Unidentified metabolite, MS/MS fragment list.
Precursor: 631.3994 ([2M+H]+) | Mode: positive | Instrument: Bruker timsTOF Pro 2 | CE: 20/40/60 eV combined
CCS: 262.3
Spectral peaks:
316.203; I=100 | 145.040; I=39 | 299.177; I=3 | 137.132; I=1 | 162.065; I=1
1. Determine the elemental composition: C18H25N3O2
2. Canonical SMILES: O=C(NCC(CO)CC1CCCCC1)c1ccc2[nH]cnc2c1
